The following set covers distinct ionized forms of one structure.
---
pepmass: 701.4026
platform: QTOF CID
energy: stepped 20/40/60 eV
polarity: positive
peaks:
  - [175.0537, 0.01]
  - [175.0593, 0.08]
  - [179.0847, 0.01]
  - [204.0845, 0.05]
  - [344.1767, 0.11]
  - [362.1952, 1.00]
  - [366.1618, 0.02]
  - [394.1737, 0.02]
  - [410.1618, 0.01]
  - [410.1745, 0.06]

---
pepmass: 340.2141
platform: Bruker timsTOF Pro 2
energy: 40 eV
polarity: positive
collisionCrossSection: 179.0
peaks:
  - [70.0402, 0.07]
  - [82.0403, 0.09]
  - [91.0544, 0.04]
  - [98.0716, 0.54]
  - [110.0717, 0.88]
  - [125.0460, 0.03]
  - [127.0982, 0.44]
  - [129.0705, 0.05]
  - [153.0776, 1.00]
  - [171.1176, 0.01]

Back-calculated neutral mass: 339.2067 from 701.4026 as [2M+Na]+, 339.2068 from 340.2141 as [M+H]+.
1. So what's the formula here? C19H25N5O
2. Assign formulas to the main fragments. from the [M+H]+ precursor, 153.0776 C6H9N4O+, 127.0982 C5H11N4+, 110.0717 C5H8N3+, 98.0716 C4H8N3+, 82.0403 C3H4N3+
3. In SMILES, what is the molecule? CCn1cnnc1CNC(=O)N1CC2CCCCC21c1ccccc1
